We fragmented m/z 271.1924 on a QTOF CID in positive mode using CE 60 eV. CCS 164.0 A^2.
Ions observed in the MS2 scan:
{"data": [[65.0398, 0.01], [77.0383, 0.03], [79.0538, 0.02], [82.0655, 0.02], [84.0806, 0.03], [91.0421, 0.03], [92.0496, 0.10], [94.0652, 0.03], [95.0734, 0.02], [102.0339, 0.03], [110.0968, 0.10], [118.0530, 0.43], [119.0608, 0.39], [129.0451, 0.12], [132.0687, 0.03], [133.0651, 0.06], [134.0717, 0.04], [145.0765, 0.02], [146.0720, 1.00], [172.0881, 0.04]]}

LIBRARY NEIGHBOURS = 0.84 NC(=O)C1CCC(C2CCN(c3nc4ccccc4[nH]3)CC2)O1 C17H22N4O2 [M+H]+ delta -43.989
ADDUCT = [M+H]+
NEUTRAL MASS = 270.1844
FORMULA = C16H22N4
SMILES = CN1CCCC2CN(c3nc4ccccc4[nH]3)CCC21
